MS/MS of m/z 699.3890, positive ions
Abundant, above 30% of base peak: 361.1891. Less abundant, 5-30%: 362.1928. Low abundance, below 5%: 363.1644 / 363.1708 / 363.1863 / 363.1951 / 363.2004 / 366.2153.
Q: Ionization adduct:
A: [2M+Na]+
Q: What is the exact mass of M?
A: 338.1994
Q: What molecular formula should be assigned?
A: C21H26N2O2
Q: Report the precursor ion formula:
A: C42H52N4NaO4+
Q: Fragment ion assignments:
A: 361.1891 C21H26N2NaO2+
Q: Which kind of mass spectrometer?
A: Bruker timsTOF Pro 2
Q: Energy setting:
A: 20 eV
Q: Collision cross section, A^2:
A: 263.5
